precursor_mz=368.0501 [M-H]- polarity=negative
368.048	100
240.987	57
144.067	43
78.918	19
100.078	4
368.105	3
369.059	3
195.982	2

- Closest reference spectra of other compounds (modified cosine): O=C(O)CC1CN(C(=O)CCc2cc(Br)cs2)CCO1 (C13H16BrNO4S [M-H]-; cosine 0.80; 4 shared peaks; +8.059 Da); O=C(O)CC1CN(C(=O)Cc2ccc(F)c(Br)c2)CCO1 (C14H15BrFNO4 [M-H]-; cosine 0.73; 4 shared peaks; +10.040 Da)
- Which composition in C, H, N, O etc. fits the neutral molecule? C16H20BrNO4
- Give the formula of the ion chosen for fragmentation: C16H19BrNO4-
- Major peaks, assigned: 144.067 C6H10NO3-; 100.078 C5H10NO-; 78.918 Br-
- Which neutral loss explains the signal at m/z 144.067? C10H9BrO
- Proposed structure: CC(CC(=O)N1CCOC(CC(=O)O)C1)c1ccccc1Br
- Which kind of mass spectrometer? Bruker timsTOF Pro 2
- CE: 20 eV
- Collision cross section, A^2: 186.8
